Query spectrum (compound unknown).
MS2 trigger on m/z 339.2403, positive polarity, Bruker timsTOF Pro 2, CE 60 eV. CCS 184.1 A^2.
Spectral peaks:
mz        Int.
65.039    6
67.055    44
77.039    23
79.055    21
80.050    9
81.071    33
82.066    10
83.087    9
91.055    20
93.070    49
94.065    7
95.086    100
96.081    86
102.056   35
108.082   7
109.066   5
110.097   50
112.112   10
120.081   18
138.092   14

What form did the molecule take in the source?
[M+H]+
Exact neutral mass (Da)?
338.2318
Parent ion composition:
C17H31N4O3+
Fragment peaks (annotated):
110.097 C7H12N+; 96.081 C6H10N+; 95.086 C7H11+; 93.070 C7H9+; 67.055 C5H7+
Identify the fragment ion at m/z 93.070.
C7H9+
The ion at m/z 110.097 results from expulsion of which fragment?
C10H19N3O3
Candidate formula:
C17H30N4O3
Rings/DBs:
5
Annotated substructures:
methoxy, urea
SMILES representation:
COC1(C)CCCN(C(=O)NC(C)c2nc(C(C)(C)C)no2)CC1
